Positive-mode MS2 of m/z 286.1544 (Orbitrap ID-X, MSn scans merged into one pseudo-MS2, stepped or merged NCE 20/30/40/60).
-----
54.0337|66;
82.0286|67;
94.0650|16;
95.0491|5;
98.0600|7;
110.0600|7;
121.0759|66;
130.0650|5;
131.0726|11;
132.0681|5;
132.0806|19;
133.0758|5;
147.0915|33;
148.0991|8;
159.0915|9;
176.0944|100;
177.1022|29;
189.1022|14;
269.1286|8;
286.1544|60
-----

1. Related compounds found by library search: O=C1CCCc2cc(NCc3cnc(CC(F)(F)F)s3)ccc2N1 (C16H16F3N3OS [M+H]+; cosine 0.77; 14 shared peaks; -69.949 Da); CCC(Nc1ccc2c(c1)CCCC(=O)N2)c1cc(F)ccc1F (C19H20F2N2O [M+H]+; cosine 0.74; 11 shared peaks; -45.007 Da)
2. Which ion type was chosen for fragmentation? [M+H]+
3. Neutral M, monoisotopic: 285.1477
4. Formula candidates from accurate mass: C8H23N5O4S (+0.2 ppm), C16H19N3O2 (-2.1 ppm), C11H19F4N3O (+2.4 ppm), C9H24FN5S2 (+4.9 ppm); 10 CHNOPSFCl formulas within 5 ppm
5. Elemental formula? C16H19N3O2
6. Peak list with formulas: 177.1022 C10H13N2O+; 176.0944 C10H12N2O+; 147.0915 C9H11N2+; 132.0806 C9H10N+; 121.0759 C7H9N2+; 94.0650 C6H8N+; 82.0286 C4H4NO+; 54.0337 C3H4N+
7. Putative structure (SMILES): CCc1nocc1CNc1ccc2c(c1)CCCC(=O)N2
